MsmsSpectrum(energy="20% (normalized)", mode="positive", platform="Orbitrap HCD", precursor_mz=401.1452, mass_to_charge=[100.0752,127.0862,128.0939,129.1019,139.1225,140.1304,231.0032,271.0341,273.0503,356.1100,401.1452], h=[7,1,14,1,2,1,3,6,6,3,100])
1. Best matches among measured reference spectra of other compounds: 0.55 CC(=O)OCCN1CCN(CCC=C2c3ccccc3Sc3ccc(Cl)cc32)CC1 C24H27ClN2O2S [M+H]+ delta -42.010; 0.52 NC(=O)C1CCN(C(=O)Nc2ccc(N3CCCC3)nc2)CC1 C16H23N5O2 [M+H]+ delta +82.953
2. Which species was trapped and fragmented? [M+H]+
3. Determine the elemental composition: C22H25ClN2OS
4. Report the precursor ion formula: C22H26ClN2OS+
5. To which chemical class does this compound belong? 1-benzothiopyrans
6. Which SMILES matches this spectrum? OCCN1CCN(CCC=C2c3ccccc3Sc3ccc(Cl)cc32)CC1
7. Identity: Zuclopenthixol
